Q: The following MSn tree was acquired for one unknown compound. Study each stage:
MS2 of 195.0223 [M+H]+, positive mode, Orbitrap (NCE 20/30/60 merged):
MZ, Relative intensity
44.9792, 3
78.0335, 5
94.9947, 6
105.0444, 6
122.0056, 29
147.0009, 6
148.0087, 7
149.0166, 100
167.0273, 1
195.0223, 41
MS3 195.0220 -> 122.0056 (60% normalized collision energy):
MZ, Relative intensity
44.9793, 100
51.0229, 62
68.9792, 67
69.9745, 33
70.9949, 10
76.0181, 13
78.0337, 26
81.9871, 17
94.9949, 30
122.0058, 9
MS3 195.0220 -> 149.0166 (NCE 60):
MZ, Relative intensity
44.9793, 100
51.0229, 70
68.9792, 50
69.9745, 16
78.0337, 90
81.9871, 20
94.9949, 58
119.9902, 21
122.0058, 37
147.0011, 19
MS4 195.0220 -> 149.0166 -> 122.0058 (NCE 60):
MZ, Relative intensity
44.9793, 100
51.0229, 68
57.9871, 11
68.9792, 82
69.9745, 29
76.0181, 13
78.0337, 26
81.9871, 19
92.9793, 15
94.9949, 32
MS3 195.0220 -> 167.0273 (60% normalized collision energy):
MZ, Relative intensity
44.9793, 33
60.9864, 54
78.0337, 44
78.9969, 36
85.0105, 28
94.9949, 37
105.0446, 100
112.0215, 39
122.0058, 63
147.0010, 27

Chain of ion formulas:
C8H7N2O2S+ -(CH2O2)-> C7H5N2S+ -(CHN)-> C6H4NS+
C8H7N2O2S+ -(CO)-> C7H7N2OS+
FORMULA: C8H6N2O2S
SMILES: Cc1csc2c(C(=O)O)ncnc12
